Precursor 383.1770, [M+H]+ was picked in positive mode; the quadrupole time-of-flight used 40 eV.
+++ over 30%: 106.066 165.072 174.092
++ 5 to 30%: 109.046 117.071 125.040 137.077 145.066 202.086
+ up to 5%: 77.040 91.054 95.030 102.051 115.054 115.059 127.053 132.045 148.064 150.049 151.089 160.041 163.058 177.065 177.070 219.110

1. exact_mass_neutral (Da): 382.1693
2. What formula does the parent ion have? C22H24FN2O3+
3. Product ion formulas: 202.086 C12H12NO2+; 165.072 C10H10FO+; 137.077 C9H10F+; 125.040 C7H6FO+; 109.046 C7H6F+
4. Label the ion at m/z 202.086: C12H12NO2+
5. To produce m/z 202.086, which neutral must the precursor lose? C10H12FNO
6. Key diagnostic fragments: 109.046 = fluorobenzyl, 91.054 = benzyl/tropylium
7. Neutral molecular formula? C22H23FN2O3
8. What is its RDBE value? 12
9. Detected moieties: amide, benzene ring, aryl fluoride
10. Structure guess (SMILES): O=C(Cc1ccc(NC(=O)C2CC2)cc1)NC1CCCOc2c(F)cccc21
